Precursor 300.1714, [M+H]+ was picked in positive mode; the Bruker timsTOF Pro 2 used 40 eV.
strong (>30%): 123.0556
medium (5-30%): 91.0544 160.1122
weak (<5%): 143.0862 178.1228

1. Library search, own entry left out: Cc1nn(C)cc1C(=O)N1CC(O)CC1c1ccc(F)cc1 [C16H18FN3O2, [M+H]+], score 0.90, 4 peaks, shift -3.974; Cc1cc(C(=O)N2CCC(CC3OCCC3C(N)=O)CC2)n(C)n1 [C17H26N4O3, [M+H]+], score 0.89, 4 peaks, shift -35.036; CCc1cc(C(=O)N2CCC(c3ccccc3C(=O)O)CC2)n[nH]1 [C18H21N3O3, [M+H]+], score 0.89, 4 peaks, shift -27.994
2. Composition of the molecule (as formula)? C17H21N3O2
3. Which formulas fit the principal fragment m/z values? 160.1122 C11H14N+, 123.0556 C6H7N2O+, 91.0544 C7H7+
4. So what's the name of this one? [1-(4,5-dimethyl-1H-pyrazole-3-carbonyl)-3-phenylpyrrolidin-3-yl]methanol
5. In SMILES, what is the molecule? Cc1[nH]nc(C(=O)N2CCC(CO)(c3ccccc3)C2)c1C
